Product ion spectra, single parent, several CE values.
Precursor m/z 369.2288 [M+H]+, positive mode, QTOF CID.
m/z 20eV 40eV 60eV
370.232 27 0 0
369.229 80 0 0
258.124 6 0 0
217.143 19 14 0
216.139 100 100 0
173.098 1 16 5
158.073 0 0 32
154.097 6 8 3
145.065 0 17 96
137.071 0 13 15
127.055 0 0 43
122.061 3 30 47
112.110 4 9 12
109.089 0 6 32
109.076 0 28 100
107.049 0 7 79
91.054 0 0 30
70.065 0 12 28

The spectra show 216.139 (C14H18NO+) as the strongest signal at low energy, with 109.076 (C6H9N2+) taking its place at high energy.
Fragments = 216.139 C14H18NO+, 173.098 C12H13O+, 158.073 C9H8N3+, 145.065 C10H9O+, 137.071 C7H9N2O+, 127.055 C10H7+, 122.061 C7H8NO+, 109.089 C7H11N+
Formula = C21H28N4O2
Smiles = Cc1nn(C)cc1CC(=O)NC1CC2(CCN(C)CC2)Oc2ccccc21
Name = 2-(1,3-dimethyl-1H-pyrazol-4-yl)-N-{1'-methyl-3,4-dihydrospiro[1-benzopyran-2,4'-piperidin]-4-yl}acetamide
